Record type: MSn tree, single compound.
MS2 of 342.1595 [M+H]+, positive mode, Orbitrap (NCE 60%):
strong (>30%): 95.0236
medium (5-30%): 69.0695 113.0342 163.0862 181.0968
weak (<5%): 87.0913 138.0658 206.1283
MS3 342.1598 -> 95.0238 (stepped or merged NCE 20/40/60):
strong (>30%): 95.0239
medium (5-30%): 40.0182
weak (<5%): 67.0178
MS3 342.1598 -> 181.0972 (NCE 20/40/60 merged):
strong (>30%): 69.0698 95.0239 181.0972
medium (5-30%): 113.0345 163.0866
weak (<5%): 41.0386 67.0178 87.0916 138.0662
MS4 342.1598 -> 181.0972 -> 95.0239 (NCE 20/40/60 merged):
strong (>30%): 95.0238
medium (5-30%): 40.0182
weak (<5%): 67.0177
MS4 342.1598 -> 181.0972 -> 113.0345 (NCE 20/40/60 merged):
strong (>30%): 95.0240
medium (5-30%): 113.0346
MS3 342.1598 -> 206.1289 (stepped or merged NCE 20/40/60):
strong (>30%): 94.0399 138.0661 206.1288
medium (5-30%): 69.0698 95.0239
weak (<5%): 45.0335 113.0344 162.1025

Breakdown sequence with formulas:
C14H24N5O3S+ -(C10H21N3O2S)-> C4H3N2O+
C14H24N5O3S+ -(C3H8N2O2S)-> C11H16N3O+
1. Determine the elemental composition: C14H23N5O3S
2. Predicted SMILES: CNS(=O)(=O)N1CCN(C(=O)c2ccn(C3CCCC3)n2)CC1
